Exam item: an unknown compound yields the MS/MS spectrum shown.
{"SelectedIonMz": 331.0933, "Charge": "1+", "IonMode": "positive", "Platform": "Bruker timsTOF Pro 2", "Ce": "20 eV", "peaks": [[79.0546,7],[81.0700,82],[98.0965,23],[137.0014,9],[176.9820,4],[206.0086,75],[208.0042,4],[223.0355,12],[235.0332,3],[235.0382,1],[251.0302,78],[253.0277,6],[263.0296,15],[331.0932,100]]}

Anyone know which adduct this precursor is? [M+H-H2O]+. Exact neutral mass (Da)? 348.0955. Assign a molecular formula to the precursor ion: C14H17F2N2O3S+. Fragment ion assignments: 251.0302 C8H9F2N2O3S+; 206.0086 C7H6F2NO2S+; 81.0700 C6H9+. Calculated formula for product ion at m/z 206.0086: C7H6F2NO2S+. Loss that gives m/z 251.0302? C6H8. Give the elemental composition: C14H18F2N2O4S. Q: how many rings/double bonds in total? 6. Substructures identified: amide, alcohol, sulfonamide, benzene ring, aryl fluoride. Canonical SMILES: O=C(CNS(=O)(=O)c1c(F)cccc1F)NCC1(O)CCCC1.
